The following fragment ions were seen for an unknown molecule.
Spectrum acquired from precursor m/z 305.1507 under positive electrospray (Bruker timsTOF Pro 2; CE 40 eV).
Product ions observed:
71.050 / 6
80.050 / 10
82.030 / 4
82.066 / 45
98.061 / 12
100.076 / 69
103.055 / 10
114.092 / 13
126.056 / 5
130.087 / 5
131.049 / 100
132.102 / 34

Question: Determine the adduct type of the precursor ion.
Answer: [M+H]+
Question: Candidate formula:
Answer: C16H20N2O4
Question: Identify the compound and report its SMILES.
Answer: COCC1CC(O)CN1C(=O)NCc1coc2ccccc12
